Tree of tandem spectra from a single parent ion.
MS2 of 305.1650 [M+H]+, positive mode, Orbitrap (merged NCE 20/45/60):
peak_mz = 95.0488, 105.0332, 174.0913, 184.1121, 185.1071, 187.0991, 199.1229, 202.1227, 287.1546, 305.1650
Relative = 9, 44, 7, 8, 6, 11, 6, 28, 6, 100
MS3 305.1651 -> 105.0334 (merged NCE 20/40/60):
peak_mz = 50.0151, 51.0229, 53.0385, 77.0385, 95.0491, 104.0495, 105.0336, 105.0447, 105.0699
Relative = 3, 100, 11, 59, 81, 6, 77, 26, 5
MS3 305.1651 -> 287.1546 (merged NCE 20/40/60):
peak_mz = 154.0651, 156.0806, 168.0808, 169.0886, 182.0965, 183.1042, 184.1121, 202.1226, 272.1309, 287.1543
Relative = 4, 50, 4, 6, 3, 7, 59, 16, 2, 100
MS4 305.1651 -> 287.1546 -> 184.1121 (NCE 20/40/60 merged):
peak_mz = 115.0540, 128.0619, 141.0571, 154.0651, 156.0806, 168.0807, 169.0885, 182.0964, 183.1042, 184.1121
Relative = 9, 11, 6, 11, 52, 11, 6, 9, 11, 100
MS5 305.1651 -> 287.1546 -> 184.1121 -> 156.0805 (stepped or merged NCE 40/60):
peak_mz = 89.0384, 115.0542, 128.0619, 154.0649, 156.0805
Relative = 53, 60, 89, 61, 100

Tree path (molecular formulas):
C20H21N2O+ -(C13H16N2)-> C7H5O+
C20H21N2O+ -(H2O)-> C20H19N2+ -(C7H5N)-> C13H14N+ -(C2H4)-> C11H10N+
Q: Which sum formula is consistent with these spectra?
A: C20H20N2O
Q: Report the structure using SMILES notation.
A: Cc1c(C)n2c3c(cc(NC(=O)c4ccccc4)cc13)CCC2
Q: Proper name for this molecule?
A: N-(1,2-dimethyl-5,6-dihydro-4H-pyrrolo[3,2,1-ij]quinolin-8-yl)benzamide
